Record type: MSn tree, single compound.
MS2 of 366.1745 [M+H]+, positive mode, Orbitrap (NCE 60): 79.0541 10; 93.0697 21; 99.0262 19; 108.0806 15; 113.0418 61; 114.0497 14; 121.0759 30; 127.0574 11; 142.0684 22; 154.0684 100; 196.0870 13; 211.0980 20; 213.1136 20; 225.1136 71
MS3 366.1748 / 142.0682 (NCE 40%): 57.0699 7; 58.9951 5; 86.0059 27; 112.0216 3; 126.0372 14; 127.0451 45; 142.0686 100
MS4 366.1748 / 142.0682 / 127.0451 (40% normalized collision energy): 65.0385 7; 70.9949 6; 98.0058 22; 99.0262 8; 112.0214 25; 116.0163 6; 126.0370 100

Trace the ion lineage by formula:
C20H24N5S+, minus C13H12N4 gives C7H12NS+, minus CH3 gives C6H9NS+
{"formula": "C20H23N5S", "smiles": "CC(C)(C)c1csc(CNc2nc(-c3cccnc3)nc3c2CCC3)n1"}
